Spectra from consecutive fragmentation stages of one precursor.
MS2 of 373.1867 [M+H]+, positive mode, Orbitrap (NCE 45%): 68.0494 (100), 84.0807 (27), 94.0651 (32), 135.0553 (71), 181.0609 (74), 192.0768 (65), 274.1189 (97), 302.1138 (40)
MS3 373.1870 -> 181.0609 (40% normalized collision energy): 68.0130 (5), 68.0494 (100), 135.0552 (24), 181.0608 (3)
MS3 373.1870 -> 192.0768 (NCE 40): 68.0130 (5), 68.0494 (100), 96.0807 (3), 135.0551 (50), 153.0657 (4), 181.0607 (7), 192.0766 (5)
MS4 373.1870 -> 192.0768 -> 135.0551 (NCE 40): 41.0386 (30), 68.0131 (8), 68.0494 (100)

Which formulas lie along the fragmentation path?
C19H25N4O4+ -(C11H16N2O)-> C8H9N2O3+
C19H25N4O4+ -(C10H15NO2)-> C9H10N3O2+ -(C2H3NO)-> C7H7N2O+
Elemental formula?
C19H24N4O4
Which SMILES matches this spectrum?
C1CCN(C(=O)C23COCC2CN(C(=O)c2cc(=O)[nH]c(C4CC4)n2)C3)C1
